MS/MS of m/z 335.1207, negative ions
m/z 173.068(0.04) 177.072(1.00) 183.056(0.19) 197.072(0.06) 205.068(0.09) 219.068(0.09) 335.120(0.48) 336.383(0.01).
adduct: [M-H]-
neutral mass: 336.1274
candidate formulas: C20H17FN2O2 (+1.7 ppm), C17H21ClF4 (+3.5 ppm), C23H16N2O (+5.1 ppm); 63 CHNOPSFCl formulas within 10 ppm
formula: C20H17FN2O2
smiles: N#Cc1ccc(CNC(=O)C2CC23CCOc2ccc(F)cc23)cc1
instrument: Bruker timsTOF Pro 2
collision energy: 20 eV
ccs: 201.7
